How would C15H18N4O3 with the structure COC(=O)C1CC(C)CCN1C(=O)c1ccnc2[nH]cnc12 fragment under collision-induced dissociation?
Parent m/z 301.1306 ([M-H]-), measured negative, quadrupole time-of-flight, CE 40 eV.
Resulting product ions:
m/z=117.033, relInt=45 | m/z=118.041, relInt=55 | m/z=145.028, relInt=7 | m/z=148.052, relInt=6 | m/z=172.051, relInt=13 | m/z=223.098, relInt=18 | m/z=241.110, relInt=100
Collision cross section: 182.7
